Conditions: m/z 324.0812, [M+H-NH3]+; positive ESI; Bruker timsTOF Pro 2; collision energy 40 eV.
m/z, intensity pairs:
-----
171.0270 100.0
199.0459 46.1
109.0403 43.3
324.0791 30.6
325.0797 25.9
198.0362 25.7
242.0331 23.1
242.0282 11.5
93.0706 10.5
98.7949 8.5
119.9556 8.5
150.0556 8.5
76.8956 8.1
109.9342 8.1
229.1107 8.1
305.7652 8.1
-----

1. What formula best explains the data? C17H16N4O2S
2. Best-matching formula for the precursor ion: C17H14N3O2S+
3. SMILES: Cc1sc(NC(=O)c2ccnn2C)c(C(N)=O)c1-c1ccccc1
4. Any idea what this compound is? N-(3-carbamoyl-5-methyl-4-phenylthiophen-2-yl)-1-methyl-1H-pyrazole-5-carboxamide
